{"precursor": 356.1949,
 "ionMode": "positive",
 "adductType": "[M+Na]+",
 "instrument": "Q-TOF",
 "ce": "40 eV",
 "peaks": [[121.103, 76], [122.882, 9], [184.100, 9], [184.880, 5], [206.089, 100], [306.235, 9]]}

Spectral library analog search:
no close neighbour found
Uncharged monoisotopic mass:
333.2052
Formula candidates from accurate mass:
C18H27N3O3 (+1.3 ppm), C17H32ClNO3 (-4.2 ppm), C16H24FN7 (-6.1 ppm), C18H30ClF2N (+6.6 ppm), C18H27F4N (-6.9 ppm); 17 CHNOPSFCl formulas within 10 ppm
MolecularFormula:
C18H27N3O3
What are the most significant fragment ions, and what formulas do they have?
206.089 C8H13N3NaO2+; 121.103 C9H13+
Putative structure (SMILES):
Cc1noc(C2C(C)OCCN2C(=O)C=C2CCC(C)(C)CC2)n1
